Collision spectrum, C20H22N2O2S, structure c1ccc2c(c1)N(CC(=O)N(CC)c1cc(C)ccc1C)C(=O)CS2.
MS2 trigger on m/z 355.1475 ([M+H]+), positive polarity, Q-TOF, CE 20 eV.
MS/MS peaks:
206.027 100 C10H8NO2S+
178.033 65 C9H8NOS+
150.128 4 C10H16N+
150.038 17 C8H8NS+
Collision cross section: 175.6
